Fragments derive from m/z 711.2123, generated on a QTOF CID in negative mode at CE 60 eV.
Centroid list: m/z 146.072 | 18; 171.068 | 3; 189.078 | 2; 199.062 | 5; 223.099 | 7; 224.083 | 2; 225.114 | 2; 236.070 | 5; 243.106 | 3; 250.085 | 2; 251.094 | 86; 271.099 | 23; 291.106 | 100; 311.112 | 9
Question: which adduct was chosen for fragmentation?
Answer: [2M-H]-
Question: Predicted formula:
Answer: C15H15F3N4O3
Question: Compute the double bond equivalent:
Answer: 9
Question: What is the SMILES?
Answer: Cc1cc2ncc(C(=O)N3CCC(C(=O)O)(C(F)(F)F)C3)c(C)n2n1
